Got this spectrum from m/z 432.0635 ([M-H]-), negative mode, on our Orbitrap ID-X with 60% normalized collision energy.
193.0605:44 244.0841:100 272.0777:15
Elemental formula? C19H17Cl2N5O3. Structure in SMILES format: Cn1c(=O)c2c(nc(NCc3ccco3)n2Cc2ccc(Cl)cc2Cl)n(C)c1=O.
